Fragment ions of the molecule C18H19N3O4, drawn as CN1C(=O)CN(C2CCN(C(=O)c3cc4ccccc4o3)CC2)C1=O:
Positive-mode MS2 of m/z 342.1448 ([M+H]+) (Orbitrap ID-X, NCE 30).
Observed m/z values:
TALL (over 30%): m/z 145.0283	228.1020
MEDIUM (5 to 30%): m/z 224.1031	342.1446
SHORT (up to 5%): m/z 110.0600	115.0501	174.0550
